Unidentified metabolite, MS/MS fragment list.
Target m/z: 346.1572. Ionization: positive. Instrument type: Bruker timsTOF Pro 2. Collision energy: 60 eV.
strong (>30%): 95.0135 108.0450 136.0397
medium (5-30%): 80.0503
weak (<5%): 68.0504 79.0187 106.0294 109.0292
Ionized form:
[M+H]+
So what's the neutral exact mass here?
345.1489
Which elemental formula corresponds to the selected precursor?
C18H21FN3O3+
Predicted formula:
C18H20FN3O3
Double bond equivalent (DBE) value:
10
Any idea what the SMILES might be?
COc1cc(F)ccc1N1CCN(C(=O)c2ccc(=O)n(C)c2)CC1
